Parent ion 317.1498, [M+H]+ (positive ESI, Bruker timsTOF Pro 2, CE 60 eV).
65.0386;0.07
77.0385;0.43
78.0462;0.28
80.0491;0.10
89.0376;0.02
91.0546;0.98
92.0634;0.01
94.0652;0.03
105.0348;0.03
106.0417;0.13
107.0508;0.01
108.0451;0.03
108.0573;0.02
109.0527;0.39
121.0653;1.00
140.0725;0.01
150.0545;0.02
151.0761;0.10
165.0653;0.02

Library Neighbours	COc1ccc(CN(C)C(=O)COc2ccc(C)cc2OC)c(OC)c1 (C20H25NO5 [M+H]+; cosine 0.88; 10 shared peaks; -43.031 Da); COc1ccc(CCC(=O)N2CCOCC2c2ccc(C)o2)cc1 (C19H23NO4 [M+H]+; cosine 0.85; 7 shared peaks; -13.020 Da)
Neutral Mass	316.1423
Formula	C17H20N2O4
Fragments	151.0761 C9H11O2+; 121.0653 C8H9O+; 109.0527 C6H7NO+; 106.0417 C7H6O+; 91.0546 C7H7+; 80.0491 C5H6N+; 78.0462 C6H6+; 77.0385 C6H5+
Name	N-[(2,4-dimethoxyphenyl)methyl]-N,1-dimethyl-2-oxo-1,2-dihydropyridine-4-carboxamide
Smiles	COc1ccc(CN(C)C(=O)c2ccn(C)c(=O)c2)c(OC)c1
